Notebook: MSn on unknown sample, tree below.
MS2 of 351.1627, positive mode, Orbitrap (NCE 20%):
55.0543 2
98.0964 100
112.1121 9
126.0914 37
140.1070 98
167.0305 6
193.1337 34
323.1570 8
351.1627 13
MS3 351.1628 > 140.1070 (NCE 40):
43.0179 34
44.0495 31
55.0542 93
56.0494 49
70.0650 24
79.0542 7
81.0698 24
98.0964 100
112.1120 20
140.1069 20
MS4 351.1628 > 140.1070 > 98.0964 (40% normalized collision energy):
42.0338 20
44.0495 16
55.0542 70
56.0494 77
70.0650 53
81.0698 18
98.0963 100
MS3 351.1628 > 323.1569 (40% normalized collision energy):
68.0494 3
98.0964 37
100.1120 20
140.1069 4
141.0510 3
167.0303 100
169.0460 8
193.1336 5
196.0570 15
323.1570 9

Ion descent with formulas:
C17H21F2N4O2+ -(C9H7F2N3O)-> C8H14NO+ -(C2H2O)-> C6H12N+
C17H21F2N4O2+ -(N2)-> C17H21F2N2O2+
Adduct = [M+H]+
Formula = C17H20F2N4O2
Smiles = CC1CCCCN1C(=O)Cn1cc(COc2cc(F)cc(F)c2)nn1
